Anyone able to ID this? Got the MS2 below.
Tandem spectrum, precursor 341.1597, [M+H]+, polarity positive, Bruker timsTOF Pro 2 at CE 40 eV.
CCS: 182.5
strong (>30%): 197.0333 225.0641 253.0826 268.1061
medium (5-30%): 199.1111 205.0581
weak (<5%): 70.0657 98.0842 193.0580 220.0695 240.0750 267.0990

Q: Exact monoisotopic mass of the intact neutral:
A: 340.1511
Q: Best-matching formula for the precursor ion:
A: C16H20F3N4O+
Q: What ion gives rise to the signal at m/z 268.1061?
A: C13H13F3N3+
Q: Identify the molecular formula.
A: C16H19F3N4O
Q: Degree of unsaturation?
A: 8
Q: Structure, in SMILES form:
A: CCNC(=O)CN1CCN(c2ccc(C#N)cc2C(F)(F)F)CC1
Q: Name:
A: 2-{4-[4-cyano-2-(trifluoromethyl)phenyl]piperazin-1-yl}-N-ethylacetamide
